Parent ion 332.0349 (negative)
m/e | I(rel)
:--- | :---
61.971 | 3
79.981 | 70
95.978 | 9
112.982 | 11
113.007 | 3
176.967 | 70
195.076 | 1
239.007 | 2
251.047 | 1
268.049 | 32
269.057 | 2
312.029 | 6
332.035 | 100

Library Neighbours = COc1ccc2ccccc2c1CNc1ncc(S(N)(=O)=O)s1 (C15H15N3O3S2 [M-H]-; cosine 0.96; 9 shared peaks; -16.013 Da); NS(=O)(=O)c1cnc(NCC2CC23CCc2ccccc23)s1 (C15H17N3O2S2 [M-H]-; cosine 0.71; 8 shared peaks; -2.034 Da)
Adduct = [M-H]-
Neutral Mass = 333.0417
Formula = C12H13F2N3O2S2
Precursor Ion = C12H12F2N3O2S2-
Fragments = 312.029 C12H11FN3O2S2-, 176.967 C3H3N3O2S2-, 95.978 C3N2S-, 79.981 H2NO2S-
Smiles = c1(F)ccc(F)cc1C(CC)Nc1ncc(S(N)(=O)=O)s1
Name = 2-{[1-(2,5-difluorophenyl)propyl]amino}-1,3-thiazole-5-sulfonamide
Instrument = Bruker timsTOF Pro 2
Collision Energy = 20 eV
Ccs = 173.0
